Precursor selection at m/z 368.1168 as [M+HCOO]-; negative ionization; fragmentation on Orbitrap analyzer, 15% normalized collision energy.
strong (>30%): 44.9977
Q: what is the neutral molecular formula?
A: C17H14FN5O
Q: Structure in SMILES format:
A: O=C(c1cncc(-n2ccnn2)c1)N1CCCc2ccc(F)cc21
